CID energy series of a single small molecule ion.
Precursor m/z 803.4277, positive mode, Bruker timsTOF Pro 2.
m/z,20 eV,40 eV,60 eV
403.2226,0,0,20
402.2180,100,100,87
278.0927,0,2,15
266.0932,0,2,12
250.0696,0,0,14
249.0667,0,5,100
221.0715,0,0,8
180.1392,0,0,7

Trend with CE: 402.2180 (C25H28N3O2+) dominant early, 249.0667 (C15H9N2O2+) dominant late.
Adduct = [2M+H]+
Formula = C25H27N3O2
Smiles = O=C(c1nn(-c2ccccc2)c(=O)c2ccccc12)N1CCCC1CC1CCCC1
